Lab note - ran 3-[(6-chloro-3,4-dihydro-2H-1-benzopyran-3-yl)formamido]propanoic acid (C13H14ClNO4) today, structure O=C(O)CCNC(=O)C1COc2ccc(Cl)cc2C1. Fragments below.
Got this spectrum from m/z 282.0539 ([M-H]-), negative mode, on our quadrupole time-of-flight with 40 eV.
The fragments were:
MZ:
88.040 167.027 180.023 192.022 210.031
Abundance:
3 100 2 7 5
